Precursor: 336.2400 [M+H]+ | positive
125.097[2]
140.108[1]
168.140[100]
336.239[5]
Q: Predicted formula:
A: C17H29N5O2
Q: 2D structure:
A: C1CCC2(CCCN(Cc3nnnn3CC3CCOCC3)C2)OC1
Q: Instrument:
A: Bruker timsTOF Pro 2
Q: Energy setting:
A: stepped 20/40/60 eV
Q: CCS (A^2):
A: 187.0
